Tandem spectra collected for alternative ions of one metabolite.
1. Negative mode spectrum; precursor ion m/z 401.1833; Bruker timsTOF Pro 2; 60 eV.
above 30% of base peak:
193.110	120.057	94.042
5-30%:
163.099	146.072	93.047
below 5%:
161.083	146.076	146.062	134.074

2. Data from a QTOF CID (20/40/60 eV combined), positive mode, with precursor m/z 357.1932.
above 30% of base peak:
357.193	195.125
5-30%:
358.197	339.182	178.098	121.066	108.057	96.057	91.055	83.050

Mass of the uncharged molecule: 356.1851 from 401.1833 as [M+HCOO]-; 356.1859 from 357.1932 as [M+H]+.
1. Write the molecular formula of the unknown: C19H24N4O3
2. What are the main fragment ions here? from the [M+H]+ precursor, 195.125 C9H15N4O+, 178.098 C9H12N3O+, 121.066 C8H9O+, 96.057 C4H6N3+, 91.055 C7H7+
3. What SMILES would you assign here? COc1ccccc1CCC(=O)NC1CCOCC1Nc1ccncn1
4. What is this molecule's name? 3-(2-methoxyphenyl)-N-[(3S,4S)-3-[(pyrimidin-4-yl)amino]oxan-4-yl]propanamide
